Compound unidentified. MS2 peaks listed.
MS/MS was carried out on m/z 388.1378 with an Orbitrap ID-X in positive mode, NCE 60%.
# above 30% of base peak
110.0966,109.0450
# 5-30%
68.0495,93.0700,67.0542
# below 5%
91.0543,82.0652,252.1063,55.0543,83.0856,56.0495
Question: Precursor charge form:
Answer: [M+H]+
Question: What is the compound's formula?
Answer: C21H22FNO3S
Question: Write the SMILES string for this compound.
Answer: O=C(Cc1ccc(F)cc1)N1C2CCC1CC(S(=O)(=O)c1ccccc1)C2
